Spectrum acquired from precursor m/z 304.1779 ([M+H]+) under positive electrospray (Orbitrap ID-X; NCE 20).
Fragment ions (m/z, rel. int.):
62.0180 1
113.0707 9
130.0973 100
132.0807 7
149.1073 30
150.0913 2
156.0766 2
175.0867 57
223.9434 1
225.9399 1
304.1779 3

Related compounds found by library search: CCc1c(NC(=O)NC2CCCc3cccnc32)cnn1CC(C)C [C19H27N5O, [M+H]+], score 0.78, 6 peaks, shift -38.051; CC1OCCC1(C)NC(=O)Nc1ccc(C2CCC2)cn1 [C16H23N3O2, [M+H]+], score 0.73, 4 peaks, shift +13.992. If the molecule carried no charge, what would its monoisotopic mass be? 303.1695. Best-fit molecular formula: C15H21N5O2. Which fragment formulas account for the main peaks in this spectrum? 175.0867 C10H11N2O+; 149.1073 C9H13N2+; 130.0973 C5H12N3O+. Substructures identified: urea; pyridine. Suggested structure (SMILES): O=C(NCCN1CCNC1=O)NC1CCCc2cccnc21.
